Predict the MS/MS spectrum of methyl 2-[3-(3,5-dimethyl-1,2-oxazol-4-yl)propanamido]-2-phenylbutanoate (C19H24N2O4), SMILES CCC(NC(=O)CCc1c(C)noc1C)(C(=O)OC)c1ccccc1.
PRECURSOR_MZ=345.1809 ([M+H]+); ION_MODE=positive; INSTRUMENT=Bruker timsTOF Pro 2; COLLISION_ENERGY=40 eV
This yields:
Mass	I %
169.0977	8
152.0715	3
149.0968	9
134.0971	41
121.0654	100
117.0708	25
115.0552	5
110.0608	18
105.0705	2
91.0552	8
77.0397	3
